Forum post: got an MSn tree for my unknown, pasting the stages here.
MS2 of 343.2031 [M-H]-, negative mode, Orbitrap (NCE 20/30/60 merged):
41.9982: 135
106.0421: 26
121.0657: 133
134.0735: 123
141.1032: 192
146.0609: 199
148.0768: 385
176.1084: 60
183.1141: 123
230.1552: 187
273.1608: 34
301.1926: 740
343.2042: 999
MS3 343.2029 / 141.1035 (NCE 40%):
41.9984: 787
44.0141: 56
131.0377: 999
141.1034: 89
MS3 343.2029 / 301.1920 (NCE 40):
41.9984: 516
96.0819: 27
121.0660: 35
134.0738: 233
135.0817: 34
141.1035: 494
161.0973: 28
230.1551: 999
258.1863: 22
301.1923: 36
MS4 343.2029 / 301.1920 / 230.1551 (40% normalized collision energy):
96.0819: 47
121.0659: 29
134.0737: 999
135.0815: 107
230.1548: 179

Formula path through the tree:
C20H27N2O3-, minus C13H14O2 gives C7H13N2O-
C20H27N2O3-, minus C2H2O gives C18H25N2O2-, minus C3H5NO gives C15H20NO-
1. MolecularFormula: C20H28N2O3
2. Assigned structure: CCc1cccc2c1OCCC2NC(=O)C1(NC(C)=O)CCCCC1
